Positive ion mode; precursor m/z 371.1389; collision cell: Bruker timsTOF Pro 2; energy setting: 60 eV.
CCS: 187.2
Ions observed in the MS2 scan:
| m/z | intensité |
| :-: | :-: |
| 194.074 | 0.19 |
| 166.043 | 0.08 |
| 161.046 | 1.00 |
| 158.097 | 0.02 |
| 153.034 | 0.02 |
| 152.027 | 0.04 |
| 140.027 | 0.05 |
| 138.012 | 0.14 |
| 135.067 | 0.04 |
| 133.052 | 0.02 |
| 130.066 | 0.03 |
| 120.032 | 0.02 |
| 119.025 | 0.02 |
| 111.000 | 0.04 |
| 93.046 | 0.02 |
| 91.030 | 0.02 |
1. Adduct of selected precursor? [M+H]+
2. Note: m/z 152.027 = C8H7ClN+
3. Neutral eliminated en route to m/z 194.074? C7H7N5O
4. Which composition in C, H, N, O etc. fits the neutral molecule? C18H19ClN6O
5. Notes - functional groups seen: aniline nitrogen, urea, benzene ring, pyridine, piperidine, aryl chloride
6. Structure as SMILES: O=C(Nc1nc2ccccn2n1)NC1CCCN(c2ccccc2Cl)C1
